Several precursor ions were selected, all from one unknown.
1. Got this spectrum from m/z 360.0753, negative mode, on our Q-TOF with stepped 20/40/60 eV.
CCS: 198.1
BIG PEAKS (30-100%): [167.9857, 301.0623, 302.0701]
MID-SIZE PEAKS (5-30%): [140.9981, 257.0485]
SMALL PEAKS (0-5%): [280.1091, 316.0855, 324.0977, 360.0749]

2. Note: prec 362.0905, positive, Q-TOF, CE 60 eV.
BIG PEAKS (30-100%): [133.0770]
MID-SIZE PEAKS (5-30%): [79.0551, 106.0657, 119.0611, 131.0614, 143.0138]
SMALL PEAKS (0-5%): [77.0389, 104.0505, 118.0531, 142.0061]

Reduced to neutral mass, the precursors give 361.0826 from 360.0753 as [M-H]-, 361.0832 from 362.0905 as [M+H]+.
- Which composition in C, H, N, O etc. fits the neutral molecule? C17H16ClN3O4
- MS2 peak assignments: from the [M+H]+ precursor, 119.0611 C7H7N2+, 118.0531 C7H6N2+, 106.0657 C7H8N+, 104.0505 C7H6N+, 77.0389 C6H5+
- Structural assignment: O=C(O)COc1ccc(NC(=O)C2CCc3ncncc3C2)cc1Cl
